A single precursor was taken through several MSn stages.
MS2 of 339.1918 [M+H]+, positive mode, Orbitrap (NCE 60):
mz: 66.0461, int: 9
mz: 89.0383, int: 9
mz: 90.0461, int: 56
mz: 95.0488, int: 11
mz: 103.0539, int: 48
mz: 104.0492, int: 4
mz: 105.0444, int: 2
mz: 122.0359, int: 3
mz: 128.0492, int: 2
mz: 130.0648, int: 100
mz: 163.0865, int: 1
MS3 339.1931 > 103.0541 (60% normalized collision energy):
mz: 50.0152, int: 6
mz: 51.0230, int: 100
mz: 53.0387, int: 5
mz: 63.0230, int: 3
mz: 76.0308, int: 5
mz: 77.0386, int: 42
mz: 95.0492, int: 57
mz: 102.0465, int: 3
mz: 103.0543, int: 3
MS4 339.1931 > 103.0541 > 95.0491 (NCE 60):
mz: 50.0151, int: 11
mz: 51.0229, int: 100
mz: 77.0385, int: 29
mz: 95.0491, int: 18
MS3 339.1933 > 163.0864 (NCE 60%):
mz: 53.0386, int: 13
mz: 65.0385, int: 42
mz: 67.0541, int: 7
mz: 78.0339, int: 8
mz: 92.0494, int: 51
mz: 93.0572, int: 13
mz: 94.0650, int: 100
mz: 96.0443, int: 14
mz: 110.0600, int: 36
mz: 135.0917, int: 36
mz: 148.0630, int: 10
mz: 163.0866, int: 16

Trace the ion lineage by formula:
C18H23N6O+ -(C10H16N6O)-> C8H7+
C18H23N6O+ -(C9H12N4)-> C9H11N2O+
Anyone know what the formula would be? C18H22N6O
Proposed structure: C1(Cn2cccn2)CC(O)C(NCc2ccc(-n3ccnn3)cc2)C1
